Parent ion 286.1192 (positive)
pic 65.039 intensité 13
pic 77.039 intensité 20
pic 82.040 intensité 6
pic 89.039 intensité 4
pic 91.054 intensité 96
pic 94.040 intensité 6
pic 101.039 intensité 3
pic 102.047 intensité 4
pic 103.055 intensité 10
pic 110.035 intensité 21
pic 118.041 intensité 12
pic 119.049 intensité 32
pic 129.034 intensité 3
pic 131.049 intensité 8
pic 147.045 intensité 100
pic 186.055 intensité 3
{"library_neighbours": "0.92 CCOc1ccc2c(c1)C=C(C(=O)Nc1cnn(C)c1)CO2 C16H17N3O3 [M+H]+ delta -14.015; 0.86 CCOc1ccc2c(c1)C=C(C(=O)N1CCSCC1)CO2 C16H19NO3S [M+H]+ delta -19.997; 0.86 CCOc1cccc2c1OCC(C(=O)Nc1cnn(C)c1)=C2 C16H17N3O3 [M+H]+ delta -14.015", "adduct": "[M+H]+", "formula": "C15H15N3O3", "precursor_ion": "C15H16N3O3+", "smiles": "CCOc1ccc2c(c1)C=C(C(=O)Nc1cn[nH]c1)CO2", "instrument": "Bruker timsTOF Pro 2", "collision_energy": "60 eV", "ccs": "184.3"}
